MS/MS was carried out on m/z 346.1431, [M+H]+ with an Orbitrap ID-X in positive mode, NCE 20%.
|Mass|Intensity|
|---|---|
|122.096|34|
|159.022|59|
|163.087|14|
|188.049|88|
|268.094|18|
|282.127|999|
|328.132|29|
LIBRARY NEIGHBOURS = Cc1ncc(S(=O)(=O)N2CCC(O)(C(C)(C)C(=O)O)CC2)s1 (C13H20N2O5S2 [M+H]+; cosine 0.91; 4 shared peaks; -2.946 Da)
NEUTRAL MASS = 345.1358
CANDIDATE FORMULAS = C14H23N3O5S (-0.1 ppm), C9H22Cl2FN9 (-0.3 ppm), C13H25ClFNO6 (+1.1 ppm), C17H19F4NO2 (+1.8 ppm), C17H22F3NOS (-4.6 ppm); 32 CHNOPSFCl formulas within 5 ppm
FORMULA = C14H23N3O5S
FRAGMENTS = 282.127 C13H20N3O2S+; 188.049 C6H10N3O2S+; 159.022 C5H7N2O2S+
GROUPS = carboxylic acid; alcohol; sulfonamide; piperidine; pyrazole
SMILES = CCn1cc(S(=O)(=O)N2CCC(O)(C(C)(C)C(=O)O)CC2)cn1
